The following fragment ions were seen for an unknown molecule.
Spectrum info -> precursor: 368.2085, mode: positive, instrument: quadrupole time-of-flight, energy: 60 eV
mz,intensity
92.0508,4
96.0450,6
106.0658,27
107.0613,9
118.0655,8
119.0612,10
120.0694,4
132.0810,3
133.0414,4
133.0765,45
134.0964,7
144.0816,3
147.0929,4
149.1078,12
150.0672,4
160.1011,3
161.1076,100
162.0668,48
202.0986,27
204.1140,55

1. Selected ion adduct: [M+H]+
2. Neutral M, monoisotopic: 367.2008
3. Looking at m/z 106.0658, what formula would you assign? C7H8N+
4. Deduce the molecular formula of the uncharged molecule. C20H25N5O2
5. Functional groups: aniline nitrogen, urea, pyridine, pyrrolidine
6. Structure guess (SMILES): O=C(NCc1ccc(N2CCCC2)nc1)N1CCC(Oc2cccnc2)C1
